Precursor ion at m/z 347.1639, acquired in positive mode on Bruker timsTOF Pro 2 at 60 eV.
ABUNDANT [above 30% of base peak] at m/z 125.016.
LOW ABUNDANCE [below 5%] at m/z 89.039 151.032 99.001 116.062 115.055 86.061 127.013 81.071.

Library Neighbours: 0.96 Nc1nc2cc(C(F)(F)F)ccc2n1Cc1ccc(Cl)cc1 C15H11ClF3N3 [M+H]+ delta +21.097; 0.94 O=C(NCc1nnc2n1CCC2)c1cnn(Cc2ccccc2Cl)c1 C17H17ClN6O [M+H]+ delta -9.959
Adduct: [M+H]+
Candidate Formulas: C15H24ClFN4O2 (-1.6 ppm), C18H23ClN4O (+1.7 ppm), C12H24F2N2O7 (+4.2 ppm), C11H20ClFN10 (+6.1 ppm); 65 CHNOPSFCl formulas within 10 ppm
Formula: C18H23ClN4O
Groups: amide; benzene ring; aryl chloride
Smiles: C1CCC(C(c2ccc(Cl)cc2)N(C)C(=O)CCn2cncn2)C1
